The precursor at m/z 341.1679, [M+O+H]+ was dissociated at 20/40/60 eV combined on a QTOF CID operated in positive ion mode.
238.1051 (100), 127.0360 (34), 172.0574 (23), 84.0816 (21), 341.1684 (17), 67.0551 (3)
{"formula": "C17H22F2N2O2", "rdbe": "7", "smiles": "O=C(Cc1ccc(F)c(F)c1)NC1CCCC1N1CCC(O)C1", "name": "2-(3,4-difluorophenyl)-N-[(1R,2S)-2-(3-hydroxypyrrolidin-1-yl)cyclopentyl]acetamide"}
